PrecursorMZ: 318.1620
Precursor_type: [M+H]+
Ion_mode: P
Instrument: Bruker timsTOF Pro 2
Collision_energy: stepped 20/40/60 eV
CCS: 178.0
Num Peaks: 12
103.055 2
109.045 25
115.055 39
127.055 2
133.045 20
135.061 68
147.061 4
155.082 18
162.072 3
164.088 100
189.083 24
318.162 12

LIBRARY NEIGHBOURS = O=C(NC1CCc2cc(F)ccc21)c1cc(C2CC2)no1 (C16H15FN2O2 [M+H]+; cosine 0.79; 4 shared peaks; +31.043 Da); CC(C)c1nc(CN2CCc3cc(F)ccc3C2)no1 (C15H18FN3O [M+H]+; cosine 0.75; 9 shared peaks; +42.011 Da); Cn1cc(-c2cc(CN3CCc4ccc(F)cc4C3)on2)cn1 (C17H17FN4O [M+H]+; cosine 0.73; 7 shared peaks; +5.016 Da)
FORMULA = C17H20FN3O2
PRECURSOR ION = C17H21FN3O2+
SMILES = Fc1ccccc1C1(NCc2nnc(C3CCCOC3)o2)CC1
